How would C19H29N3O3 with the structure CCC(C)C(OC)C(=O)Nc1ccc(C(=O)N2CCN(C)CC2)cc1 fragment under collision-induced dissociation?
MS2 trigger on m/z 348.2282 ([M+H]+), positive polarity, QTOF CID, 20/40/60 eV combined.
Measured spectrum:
abundant (>30%): m/z 120.045 [C7H6NO+], 248.129 [C14H18NO3+]
less abundant (5-30%): m/z 92.050 [C6H6N+], 101.096 [C6H13O+], 348.229 [C19H30N3O3+]
low abundance (<5%): m/z 69.070 [C5H9+], 134.060 [C8H8NO+], 146.024 [C8H4NO2+], 188.108 [C12H14NO+]
Collision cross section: 200.3
